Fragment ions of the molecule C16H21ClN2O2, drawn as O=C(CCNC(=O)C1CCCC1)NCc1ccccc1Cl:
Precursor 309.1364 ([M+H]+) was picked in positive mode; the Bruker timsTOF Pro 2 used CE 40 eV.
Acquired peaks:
Product m/z: 125.0156, 69.0699, 97.0647, 98.0969, 142.0421, 196.0529, 168.1018, 126.0920, 114.0918, 213.0795, 81.0698, 72.0451
height: 100, 69, 50, 19, 12, 10, 8, 8, 5, 3, 2, 2
annotation: C7H6Cl+, C5H9+, C6H9O+, C6H12N+, C7H9ClN+, C10H11ClNO+, C9H14NO2+, C7H12NO+, C6H12NO+, C10H14ClN2O+, C6H9+, C3H6NO+
